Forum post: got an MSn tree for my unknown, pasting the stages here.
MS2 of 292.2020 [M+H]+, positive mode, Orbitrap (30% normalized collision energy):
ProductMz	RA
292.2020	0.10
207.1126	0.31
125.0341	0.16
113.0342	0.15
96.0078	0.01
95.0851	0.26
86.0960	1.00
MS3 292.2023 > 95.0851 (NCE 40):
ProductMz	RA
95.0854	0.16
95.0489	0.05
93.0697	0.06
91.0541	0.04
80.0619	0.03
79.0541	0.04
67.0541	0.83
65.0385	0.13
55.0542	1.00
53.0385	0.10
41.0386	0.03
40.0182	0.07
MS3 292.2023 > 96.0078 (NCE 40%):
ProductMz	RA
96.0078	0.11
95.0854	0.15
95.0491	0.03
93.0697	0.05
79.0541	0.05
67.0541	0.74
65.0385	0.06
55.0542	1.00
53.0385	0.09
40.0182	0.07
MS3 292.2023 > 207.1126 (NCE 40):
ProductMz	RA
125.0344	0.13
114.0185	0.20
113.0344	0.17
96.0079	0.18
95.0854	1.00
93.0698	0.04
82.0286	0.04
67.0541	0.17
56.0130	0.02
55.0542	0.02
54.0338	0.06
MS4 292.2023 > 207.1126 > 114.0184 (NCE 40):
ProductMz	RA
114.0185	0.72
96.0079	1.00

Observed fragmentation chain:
C16H26N3O2+ -(C9H15N3O2)-> C7H11+
C16H26N3O2+ -(C12H24N2)-> C4H2NO2+
C16H26N3O2+ -(C5H11N)-> C11H15N2O2+
{"formula": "C16H25N3O2", "smiles": "O=C(NCC1(N2CCCCC2)CCCCC1)c1ccon1"}
